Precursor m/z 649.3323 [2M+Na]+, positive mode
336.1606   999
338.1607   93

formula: C16H27NO3S
fragments: 336.1606 C16H27NNaO3S+
instrument: Bruker timsTOF Pro 2
collision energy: 60 eV
ccs: 246.1
